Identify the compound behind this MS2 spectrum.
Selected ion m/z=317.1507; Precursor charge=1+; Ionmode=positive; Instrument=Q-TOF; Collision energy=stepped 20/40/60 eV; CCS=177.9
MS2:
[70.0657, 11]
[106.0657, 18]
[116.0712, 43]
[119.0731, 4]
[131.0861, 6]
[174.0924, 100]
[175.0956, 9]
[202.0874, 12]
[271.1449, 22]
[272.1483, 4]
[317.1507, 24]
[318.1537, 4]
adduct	[M+H]+
formula	C17H20N2O4
smiles	O=C(O)C1CCCN1C(=O)Cc1ccc(N2CCCC2=O)cc1
name	1-{2-[4-(2-oxopyrrolidin-1-yl)phenyl]acetyl}pyrrolidine-2-carboxylic acid
